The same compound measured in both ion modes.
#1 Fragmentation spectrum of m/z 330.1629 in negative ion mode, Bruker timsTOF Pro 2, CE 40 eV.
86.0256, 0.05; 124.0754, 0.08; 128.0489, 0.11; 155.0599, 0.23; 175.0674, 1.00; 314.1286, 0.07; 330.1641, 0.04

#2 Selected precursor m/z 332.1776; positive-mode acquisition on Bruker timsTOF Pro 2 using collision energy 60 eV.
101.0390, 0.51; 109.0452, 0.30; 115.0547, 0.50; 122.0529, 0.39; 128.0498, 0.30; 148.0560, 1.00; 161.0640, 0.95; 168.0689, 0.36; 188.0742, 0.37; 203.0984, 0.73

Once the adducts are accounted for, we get 331.1702 from 330.1629 as [M-H]-, 331.1703 from 332.1776 as [M+H]+.
Q: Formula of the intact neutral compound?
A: C18H22FN3O2
Q: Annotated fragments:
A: from the [M-H]- precursor, 314.1286 C17H17FN3O2-, 175.0674 C10H8FN2-, 155.0599 C10H7N2-, 124.0754 C7H10NO-
Q: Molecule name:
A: N-{1-[3-fluoro-4-(4-methyl-1H-pyrazol-1-yl)phenyl]ethyl}oxane-4-carboxamide
Q: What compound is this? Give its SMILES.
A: Cc1cnn(-c2ccc(C(C)NC(=O)C3CCOCC3)cc2F)c1
